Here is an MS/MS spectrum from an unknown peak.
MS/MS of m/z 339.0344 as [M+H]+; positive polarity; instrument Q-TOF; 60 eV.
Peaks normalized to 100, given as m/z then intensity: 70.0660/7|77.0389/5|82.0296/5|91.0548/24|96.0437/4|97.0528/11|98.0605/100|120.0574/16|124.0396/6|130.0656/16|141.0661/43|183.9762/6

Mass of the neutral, [M+H]+ basis: 339.0344 - 1.0073 = 338.0271 Da
Allowing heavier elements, C14H15BrN2O3 fits at +1.5 ppm (RDBE 8).
Assigned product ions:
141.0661 C6H9N2O2+, loss of C8H7BrO
124.0396 C6H6NO2+, loss of C8H10BrNO
120.0574 C8H8O+, loss of C6H8BrN2O2
98.0605 C5H8NO+, loss of C9H8BrNO2
97.0528 C5H7NO+, loss of C9H9BrNO2
91.0548 C7H7+, loss of C7H9BrN2O3; benzyl/tropylium
70.0660 C4H8N+, loss of C10H8BrNO3
Likely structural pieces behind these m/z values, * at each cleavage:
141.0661 *NC(=O)c1oc(C)nc1C
124.0396 *C(=O)c1oc(C)nc1C
120.0574 *c1ccc(C(*)CO)cc1
98.0605 *c1oc(C)nc1C
Identity: N-[1-(4-bromophenyl)-2-hydroxyethyl]-2,4-dimethyl-1,3-oxazole-5-carboxamide, C14H15BrN2O3, structure Cc1nc(C)c(C(=O)NC(CO)c2ccc(Br)cc2)o1.
Note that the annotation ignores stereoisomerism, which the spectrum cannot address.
